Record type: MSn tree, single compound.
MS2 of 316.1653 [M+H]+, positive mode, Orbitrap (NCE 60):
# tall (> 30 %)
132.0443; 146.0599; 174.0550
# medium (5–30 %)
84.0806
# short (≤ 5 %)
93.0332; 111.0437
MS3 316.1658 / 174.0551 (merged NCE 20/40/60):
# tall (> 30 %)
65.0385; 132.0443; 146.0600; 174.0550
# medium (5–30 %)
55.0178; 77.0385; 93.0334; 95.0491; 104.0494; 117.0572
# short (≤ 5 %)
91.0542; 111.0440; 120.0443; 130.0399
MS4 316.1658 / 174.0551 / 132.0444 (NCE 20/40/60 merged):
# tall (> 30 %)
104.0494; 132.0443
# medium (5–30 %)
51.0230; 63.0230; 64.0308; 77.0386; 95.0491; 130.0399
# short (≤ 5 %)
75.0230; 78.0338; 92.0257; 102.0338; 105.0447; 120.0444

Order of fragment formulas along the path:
C17H22N3O3+, minus C7H14N2O gives C10H8NO2+, minus C2H2O gives C8H6NO+
Formula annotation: C17H21N3O3. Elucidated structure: CNC(=O)C1CCCCN1C(=O)CCc1nc2ccccc2o1.
